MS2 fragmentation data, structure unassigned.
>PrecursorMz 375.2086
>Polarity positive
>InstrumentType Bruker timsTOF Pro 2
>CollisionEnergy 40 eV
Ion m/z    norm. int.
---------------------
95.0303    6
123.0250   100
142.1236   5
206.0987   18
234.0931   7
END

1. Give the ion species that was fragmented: [M+H]+
2. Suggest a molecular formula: C21H27FN2O3
3. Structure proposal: O=C(c1ccc(F)cc1)N1CCCC(C(=O)N2CCOC3CCCCC32)C1
